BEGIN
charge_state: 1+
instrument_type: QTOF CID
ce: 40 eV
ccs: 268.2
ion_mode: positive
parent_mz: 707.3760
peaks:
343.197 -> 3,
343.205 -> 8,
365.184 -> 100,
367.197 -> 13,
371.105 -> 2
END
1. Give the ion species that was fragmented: [2M+Na]+
2. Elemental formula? C20H26N2O3
